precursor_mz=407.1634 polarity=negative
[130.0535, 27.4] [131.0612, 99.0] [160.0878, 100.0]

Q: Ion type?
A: [M-H]-
Q: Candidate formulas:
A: C21H21FN6O2 (-0.8 ppm), C18H30FO7P (-1.6 ppm), C24H20N6O (+2.0 ppm), C15H31F2O8P (-4.4 ppm); 74 CHNOPSFCl formulas within 5 ppm
Q: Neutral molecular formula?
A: C21H21FN6O2
Q: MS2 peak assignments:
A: 160.0878 C9H10N3-, 131.0612 C8H7N2-
Q: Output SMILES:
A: c1cnc(CNC(=O)c2coc(CCNCCc3nc4ccccc4[nH]3)n2)c(F)c1
Q: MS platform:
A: Orbitrap ID-X, MSn scans merged into one pseudo-MS2
Q: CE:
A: merged NCE 15/20/40/60
